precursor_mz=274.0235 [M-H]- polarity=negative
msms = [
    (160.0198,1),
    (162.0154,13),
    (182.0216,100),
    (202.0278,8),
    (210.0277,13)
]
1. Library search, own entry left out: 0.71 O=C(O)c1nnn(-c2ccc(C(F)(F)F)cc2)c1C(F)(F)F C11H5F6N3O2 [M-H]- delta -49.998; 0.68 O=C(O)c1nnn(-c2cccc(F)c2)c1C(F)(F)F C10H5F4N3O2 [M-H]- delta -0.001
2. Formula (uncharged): C10H5F4N3O2
3. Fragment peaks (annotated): 210.0277 C9H3F3N3-
4. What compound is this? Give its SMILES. O=C(O)c1nnn(-c2ccccc2F)c1C(F)(F)F
5. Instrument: Orbitrap ID-X
6. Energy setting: 20% (normalized)
